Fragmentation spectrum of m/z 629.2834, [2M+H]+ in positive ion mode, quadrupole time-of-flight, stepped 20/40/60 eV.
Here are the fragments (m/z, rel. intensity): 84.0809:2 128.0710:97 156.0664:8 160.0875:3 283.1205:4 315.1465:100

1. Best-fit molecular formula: C16H18N4O3
2. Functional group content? amide, methoxy, carbamate, benzene ring, pyrrolidine, pyrazole
3. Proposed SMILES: COC(=O)N1CCCC1C(=O)Nc1ccc(-c2cc[nH]n2)cc1
